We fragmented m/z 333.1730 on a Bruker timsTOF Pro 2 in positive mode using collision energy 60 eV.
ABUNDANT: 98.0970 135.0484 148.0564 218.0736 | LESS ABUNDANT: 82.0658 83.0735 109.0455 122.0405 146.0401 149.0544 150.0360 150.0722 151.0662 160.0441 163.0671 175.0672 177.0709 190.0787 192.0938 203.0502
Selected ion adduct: [M+H]+
Suggest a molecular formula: C17H21FN4O2
Deduced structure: Cn1nc(NC(=O)N2CCCC2C(C)O)cc1-c1ccc(F)cc1
